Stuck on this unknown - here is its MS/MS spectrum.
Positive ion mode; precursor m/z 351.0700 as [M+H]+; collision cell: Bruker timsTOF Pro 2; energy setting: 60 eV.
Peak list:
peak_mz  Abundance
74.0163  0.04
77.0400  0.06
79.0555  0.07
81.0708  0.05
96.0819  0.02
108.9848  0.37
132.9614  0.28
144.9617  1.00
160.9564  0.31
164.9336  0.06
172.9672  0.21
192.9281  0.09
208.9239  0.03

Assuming [M+H]+, subtracting the adduct gives 351.0700 - 1.0073 = 350.0627 Da for the neutral.
Tolerance 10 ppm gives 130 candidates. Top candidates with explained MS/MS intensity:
C14H20Cl2N2O2S +1.3 ppm, 100%
C13H20ClN2O3PS +1.8 ppm, 100%
C11H19N4O3PS2 -2.6 ppm, 100%
Peak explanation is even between C14H20Cl2N2O2S and C11H19N4O3PS2. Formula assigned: C14H20Cl2N2O2S (+1.3 ppm, RDBE 5).
Sub-formulas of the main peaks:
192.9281 C6H3Cl2OS+, loss of C8H18N2O
164.9336 C5H3Cl2S+, loss of C9H18N2O2
81.0708 C6H9+, loss of C8H12Cl2N2O2S
79.0555 C6H7+, loss of C8H14Cl2N2O2S
77.0400 C6H5+, loss of C8H16Cl2N2O2S; phenyl
Fragment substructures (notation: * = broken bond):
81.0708 *CC1(*)CCCC1
79.0555 *CC1(*)CCCC1
Structure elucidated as CN(C)C1(CNS(=O)(=O)c2c(Cl)cccc2Cl)CCCC1; its formula is C14H20Cl2N2O2S.
